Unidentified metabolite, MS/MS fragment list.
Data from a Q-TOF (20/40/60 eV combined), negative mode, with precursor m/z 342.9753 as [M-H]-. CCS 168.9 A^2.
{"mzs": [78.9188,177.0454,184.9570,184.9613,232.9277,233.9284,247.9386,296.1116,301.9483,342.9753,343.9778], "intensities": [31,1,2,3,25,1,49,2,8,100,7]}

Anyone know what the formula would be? C12H13BrN2O3S. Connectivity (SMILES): Cc1cc(Br)cc(S(=O)(=O)NCc2cc(C)no2)c1. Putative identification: 3-bromo-5-methyl-N-[(3-methyl-1,2-oxazol-5-yl)methyl]benzene-1-sulfonamide.
